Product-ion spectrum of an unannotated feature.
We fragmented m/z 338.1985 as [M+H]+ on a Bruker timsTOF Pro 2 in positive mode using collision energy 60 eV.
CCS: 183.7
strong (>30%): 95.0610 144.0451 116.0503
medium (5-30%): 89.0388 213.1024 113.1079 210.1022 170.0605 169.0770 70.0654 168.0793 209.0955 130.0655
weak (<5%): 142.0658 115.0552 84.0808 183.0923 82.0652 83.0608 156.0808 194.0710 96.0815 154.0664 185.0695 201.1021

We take [M+H]+, so the intact neutral weighs 338.1985 - 1.0073 = 337.1912 Da.
There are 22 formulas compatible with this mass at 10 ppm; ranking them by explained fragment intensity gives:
C19H23N5O +2.9 ppm, 98%
C16H24FN5O2 -0.5 ppm, 80%
C17H28N3O2P -2.0 ppm, 80%
Most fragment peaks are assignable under C19H23N5O, so it is kept (+2.9 ppm, RDBE 11).
Fragment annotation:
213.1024 C13H13N2O+, loss of C6H11N3
144.0451 C9H6NO+, loss of C10H18N4
116.0503 C8H6N+, loss of C11H18N4O
113.1079 C6H13N2+, loss of C13H11N3O
95.0610 C5H7N2+, loss of C14H17N3O
Structure: Cn1ccnc1CN1CCCN(C(=O)c2cc3ccccc3[nH]2)CC1 (C19H23N5O).
